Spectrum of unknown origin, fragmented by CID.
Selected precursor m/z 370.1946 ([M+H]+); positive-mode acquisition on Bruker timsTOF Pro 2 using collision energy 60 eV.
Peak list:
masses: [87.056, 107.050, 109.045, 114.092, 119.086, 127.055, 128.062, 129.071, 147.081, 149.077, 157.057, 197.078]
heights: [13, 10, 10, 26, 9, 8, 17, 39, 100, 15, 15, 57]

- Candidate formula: C18H25F2N3O3
- Resolved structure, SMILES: O=C(NCCN1CCOCC1)NC1CCCc2cc(OC(F)F)ccc21
